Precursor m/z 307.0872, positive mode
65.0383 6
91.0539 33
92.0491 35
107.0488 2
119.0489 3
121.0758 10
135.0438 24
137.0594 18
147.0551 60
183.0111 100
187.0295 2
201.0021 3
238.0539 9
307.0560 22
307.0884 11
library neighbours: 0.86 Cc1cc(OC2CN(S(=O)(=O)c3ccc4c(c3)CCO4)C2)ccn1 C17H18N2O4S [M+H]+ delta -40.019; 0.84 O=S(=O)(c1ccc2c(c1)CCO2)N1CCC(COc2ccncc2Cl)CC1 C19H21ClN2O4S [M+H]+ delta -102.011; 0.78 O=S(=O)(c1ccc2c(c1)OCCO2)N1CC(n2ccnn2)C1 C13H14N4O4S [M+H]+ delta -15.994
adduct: [M+H]+
candidate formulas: C9H17ClF2N2O5 (+1.7 ppm), C10H13ClF2N6O (-2.7 ppm), C7H16F2N4O5S (-3.3 ppm), C13H14N4O3S (+4.1 ppm); 36 CHNOPSFCl formulas within 5 ppm
formula: C13H14N4O3S
smiles: O=S(=O)(c1ccc2c(c1)CCO2)N1CC(n2nccn2)C1
instrument: Orbitrap ID-X
collision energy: stepped or merged NCE 20/30/60
